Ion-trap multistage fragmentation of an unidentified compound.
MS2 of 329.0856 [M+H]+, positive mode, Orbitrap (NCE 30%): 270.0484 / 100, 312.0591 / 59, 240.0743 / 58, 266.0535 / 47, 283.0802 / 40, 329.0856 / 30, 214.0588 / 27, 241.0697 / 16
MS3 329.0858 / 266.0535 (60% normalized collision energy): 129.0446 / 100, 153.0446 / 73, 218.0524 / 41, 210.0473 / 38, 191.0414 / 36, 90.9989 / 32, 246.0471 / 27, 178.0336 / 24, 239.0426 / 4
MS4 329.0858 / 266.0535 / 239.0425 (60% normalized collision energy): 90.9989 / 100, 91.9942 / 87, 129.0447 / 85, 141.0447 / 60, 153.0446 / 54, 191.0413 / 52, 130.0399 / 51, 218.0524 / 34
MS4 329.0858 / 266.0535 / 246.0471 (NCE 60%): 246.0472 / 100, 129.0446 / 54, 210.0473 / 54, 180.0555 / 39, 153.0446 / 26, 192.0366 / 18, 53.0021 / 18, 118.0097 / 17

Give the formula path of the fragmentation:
C13H12F3N4O3+, minus CH5NO2 gives C12H7F3N3O+, minus CHN gives C11H6F3N2O+
C13H12F3N4O3+, minus CH5NO2 gives C12H7F3N3O+, minus FH gives C12H6F2N3O+
1. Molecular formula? C13H11F3N4O3
2. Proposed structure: NC(=O)CC(Nc1nc(C(F)(F)F)nc2ccccc12)C(=O)O
